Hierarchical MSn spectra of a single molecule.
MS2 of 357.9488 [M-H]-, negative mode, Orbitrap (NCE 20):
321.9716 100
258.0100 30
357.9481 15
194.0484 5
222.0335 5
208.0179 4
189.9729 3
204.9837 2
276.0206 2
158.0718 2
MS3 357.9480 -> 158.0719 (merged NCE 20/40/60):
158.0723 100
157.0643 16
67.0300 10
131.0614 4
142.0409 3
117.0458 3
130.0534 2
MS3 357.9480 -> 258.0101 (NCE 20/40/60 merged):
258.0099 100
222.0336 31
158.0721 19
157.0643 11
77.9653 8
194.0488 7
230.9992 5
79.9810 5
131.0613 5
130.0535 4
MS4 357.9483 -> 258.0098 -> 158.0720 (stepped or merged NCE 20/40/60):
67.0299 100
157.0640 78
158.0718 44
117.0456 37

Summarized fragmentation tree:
C9H10Cl2N3O4S2- -(ClHO2S)-> C9H9ClN3O2S-
1. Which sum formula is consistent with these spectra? C9H11Cl2N3O4S2
2. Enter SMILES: CN1C(CCl)Nc2cc(Cl)c(S(N)(=O)=O)cc2S1(=O)=O
3. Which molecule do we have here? methyclothiazide
